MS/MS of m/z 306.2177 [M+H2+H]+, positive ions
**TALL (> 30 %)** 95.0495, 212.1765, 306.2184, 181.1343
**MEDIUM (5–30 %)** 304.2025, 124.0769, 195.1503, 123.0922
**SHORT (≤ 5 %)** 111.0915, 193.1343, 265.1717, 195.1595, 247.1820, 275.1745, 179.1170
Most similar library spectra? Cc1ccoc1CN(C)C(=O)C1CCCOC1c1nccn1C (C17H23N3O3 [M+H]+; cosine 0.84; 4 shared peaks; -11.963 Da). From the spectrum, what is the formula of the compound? C17H25N3O2. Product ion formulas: 195.1503 C11H19N2O+, 181.1343 C10H17N2O+, 124.0769 C7H10NO+, 123.0922 C7H11N2+, 95.0495 C6H7O+. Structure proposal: C(NCc1ccoc1C)C1CCOC1c1c(C)nn(C)c1C. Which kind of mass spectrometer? Bruker timsTOF Pro 2. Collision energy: 20 eV. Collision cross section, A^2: 168.3.
